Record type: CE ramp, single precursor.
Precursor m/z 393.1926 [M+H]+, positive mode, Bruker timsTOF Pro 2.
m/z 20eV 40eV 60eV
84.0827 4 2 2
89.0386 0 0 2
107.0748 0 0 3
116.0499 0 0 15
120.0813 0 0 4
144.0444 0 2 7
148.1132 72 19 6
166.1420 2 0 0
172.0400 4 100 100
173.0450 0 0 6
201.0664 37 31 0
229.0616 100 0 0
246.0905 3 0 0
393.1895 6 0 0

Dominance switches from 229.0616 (C12H9N2O3+) to 172.0400 (C10H6NO2+) across the collision energy range.
1. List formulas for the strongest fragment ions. 229.0616 C12H9N2O3+; 201.0664 C11H9N2O2+; 172.0400 C10H6NO2+; 148.1132 C10H14N+; 116.0499 C8H6N+
2. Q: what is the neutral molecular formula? C22H24N4O3
3. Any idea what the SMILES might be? Cn1cccc1C1CCCCN1C(=O)CNC(=O)c1cnc2ccccc2c1O
4. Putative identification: 4-hydroxy-N-{2-[2-(1-methyl-1H-pyrrol-2-yl)piperidin-1-yl]-2-oxoethyl}quinoline-3-carboxamide
